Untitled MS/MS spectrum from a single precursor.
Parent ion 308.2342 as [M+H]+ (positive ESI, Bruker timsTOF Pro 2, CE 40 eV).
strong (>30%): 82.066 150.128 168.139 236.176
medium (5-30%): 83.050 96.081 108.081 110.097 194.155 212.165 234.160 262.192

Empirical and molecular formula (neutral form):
C17H29N3O2
Translate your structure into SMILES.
CC(C)C(O)CN1CCC(Cc2nc(C3CCC3)no2)CC1
